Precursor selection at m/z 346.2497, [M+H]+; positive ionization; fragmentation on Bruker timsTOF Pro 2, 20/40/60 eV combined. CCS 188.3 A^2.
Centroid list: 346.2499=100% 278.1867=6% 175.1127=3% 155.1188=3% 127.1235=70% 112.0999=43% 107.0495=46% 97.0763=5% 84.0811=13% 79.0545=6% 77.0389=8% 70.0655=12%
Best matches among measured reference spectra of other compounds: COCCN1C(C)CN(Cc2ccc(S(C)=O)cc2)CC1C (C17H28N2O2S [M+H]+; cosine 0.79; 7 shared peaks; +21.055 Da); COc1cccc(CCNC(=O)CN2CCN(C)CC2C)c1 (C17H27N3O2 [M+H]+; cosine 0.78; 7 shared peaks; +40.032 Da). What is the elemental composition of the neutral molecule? C20H31N3O2. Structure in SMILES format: CC1CN(C)CCN1CC(=O)NCc1ccccc1OC1CCCC1.
